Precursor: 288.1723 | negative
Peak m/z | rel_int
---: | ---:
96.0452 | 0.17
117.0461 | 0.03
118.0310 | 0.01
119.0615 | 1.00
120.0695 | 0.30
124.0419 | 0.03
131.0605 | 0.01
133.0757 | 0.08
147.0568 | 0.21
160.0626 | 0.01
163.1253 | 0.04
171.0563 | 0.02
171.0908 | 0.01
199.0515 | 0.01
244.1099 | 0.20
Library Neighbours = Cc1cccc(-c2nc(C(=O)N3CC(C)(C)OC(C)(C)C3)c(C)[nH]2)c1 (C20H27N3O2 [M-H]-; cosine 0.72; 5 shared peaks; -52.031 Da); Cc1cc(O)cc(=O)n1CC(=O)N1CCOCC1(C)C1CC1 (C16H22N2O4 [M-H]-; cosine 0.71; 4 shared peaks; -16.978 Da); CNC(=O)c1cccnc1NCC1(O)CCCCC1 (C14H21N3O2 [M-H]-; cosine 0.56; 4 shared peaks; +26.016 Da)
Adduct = [M-H]-
Formula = C16H23N3O2
Fragments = 244.1099 C13H14N3O2-, 147.0568 C8H7N2O-, 120.0695 C7H8N2-, 119.0615 C7H7N2-, 96.0452 C5H6NO-
Groups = amide; lactam; aniline nitrogen; benzene ring
Smiles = CC(C)N(C)c1cccc(NC(=O)C2CCCC(=O)N2)c1
Instrument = Bruker timsTOF Pro 2
Collision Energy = 60 eV
Ccs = 179.7
